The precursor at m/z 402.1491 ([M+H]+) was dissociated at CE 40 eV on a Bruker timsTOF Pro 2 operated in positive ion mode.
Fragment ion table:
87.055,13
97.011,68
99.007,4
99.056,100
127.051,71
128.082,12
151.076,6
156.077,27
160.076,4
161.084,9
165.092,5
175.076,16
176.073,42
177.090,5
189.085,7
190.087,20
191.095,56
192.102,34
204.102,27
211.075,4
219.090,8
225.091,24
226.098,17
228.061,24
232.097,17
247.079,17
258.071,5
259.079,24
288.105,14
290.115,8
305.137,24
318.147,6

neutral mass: 401.1409
fragments: 305.137 C15H19N3O4+; 204.102 C12H14NO2+; 192.102 C11H14NO2+; 191.095 C11H13NO2+; 156.077 C6H10N3O2+; 127.051 C5H7N2O2+; 99.056 C4H7N2O+; 97.011 C5H5S+
formula: C20H23N3O4S
rdbe: 11
groups: amide, methoxy, tertiary amine, urea, benzene ring, thiophene
smiles: COc1cc2c(cc1OC)C(c1cccs1)N(CC(=O)N1CCNC1=O)CC2
